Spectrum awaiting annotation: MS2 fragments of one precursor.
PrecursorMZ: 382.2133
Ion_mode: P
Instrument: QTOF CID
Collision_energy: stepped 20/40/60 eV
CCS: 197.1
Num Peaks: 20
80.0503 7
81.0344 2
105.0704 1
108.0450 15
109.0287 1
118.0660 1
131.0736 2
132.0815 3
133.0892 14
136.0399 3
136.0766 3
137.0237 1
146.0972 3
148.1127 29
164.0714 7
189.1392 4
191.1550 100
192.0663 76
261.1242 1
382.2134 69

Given [M+H]+, one obtains M = 382.2133 - 1.0073 = 381.2060 Da.
Considering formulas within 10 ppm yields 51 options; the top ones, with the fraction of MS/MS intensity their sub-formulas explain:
C19H28FN3O4 -0.9 ppm, 97%
C22H27N3O3 +2.1 ppm, 97%
C19H31N3O3S -6.8 ppm, 97%
Equal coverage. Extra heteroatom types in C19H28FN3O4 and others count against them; C22H27N3O3 stands (+2.1 ppm, RDBE 11).
Fragments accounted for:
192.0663 C10H10NO3+, loss of C12H18N2
191.1550 C12H19N2+, loss of C10H9NO3
148.1127 C10H14N+, loss of C12H14N2O3
133.0892 C9H11N+, loss of C13H17N2O3
108.0450 C6H6NO+, loss of C16H22N2O2
Fragment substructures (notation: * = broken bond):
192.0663 *C(=O)c1cc(NC(=O)CC)ccc1O
191.1550 *N1CCN(c2cccc(C)c2C)CC1
108.0450 *Nc1ccc(O)c(*)c1
Formula C22H27N3O3 - structure CCC(=O)Nc1ccc(O)c(C(=O)N2CCN(c3cccc(C)c3C)CC2)c1.
